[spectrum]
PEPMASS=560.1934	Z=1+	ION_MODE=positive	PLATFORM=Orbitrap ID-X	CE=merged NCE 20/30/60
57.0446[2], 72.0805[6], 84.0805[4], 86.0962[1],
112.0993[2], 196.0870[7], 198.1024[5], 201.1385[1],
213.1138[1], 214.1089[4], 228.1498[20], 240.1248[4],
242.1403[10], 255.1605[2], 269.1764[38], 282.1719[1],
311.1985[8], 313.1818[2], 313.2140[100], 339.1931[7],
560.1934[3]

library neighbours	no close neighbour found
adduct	[M+H]+
neutral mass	559.1865
formula	C26H31Cl2N7O3
precursor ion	C26H32Cl2N7O3+
class	Diazinanes / Piperazines
name	Infigratinib
smiles	CCN1CCN(c2ccc(Nc3cc(N(C)C(=O)Nc4c(Cl)c(OC)cc(OC)c4Cl)ncn3)cc2)CC1
